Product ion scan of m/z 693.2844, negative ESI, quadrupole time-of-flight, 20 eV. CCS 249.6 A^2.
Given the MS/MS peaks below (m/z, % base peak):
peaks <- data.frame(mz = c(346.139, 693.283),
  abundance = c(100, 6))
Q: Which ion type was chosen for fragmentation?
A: [2M-H]-
Q: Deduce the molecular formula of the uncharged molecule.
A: C15H20F3N3O3
Q: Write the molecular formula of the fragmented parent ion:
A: C30H39F6N6O6-
Q: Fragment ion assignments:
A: 346.139 C15H19F3N3O3-
